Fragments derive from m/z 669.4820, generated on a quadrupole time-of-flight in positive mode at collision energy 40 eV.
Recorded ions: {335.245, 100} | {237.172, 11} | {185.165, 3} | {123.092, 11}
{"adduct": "[2M+H]+", "formula": "C18H30N4O2", "rdbe": "6", "smiles": "Cc1n[nH]c(C)c1C(C)C(=O)N1CCN(C(=O)CCC(C)C)CC1"}
